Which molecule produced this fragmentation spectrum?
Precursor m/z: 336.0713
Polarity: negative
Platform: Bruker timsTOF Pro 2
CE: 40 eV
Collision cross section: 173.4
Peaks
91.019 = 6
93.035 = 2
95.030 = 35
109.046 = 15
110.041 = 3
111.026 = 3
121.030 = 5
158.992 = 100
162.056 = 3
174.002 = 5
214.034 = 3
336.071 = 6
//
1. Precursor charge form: [M-H]-
2. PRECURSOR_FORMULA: C16H15FNO4S-
3. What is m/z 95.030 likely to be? C6H4F-
4. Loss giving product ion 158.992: C10H11NO2
5. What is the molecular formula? C16H16FNO4S
6. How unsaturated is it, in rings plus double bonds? 9
7. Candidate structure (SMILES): CC(C)(NS(=O)(=O)c1cccc(F)c1)c1ccc2c(c1)OCO2
8. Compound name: N-[2-(1,3-dioxaindan-5-yl)propan-2-yl]-3-fluorobenzene-1-sulfonamide
